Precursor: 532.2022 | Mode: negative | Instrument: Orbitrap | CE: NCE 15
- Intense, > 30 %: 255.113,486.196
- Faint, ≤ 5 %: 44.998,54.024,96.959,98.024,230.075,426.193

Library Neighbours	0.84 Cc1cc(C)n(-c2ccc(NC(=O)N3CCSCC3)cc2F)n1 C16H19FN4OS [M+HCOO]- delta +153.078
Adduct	[M+HCOO]-
Formula	C27H29N5O2S
Smiles	Cc1ccc2[nH]cc(CCNC(=O)CCC(=O)N3CCSc4c3c(C)nn4-c3ccccc3)c2c1
